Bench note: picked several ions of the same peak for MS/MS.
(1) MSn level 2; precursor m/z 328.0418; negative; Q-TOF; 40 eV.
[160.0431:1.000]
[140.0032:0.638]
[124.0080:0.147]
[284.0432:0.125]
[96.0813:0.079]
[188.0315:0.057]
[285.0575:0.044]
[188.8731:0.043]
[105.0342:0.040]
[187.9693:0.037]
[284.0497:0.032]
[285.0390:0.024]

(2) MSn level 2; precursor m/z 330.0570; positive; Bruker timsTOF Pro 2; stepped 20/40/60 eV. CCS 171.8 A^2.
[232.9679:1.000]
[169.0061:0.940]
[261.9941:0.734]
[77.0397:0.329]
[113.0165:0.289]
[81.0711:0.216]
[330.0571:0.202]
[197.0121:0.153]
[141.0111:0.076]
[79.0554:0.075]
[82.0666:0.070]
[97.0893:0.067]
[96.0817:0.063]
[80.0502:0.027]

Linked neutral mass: 329.0491 from 328.0418 as [M-H]-, 329.0497 from 330.0570 as [M+H]+
Q: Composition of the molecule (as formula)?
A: C14H16ClNO4S
Q: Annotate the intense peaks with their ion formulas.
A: from the [M+H]+ precursor, 261.9941 C9H9ClNO4S+; 232.9679 C8H6ClO4S+; 169.0061 C8H6ClO2+; 113.0165 C6H6Cl+; 77.0397 C6H5+
Q: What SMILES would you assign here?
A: O=S(=O)(c1cc(Cl)c(C)c(C(=O)O)c1)N1CC2CC1(C)C2
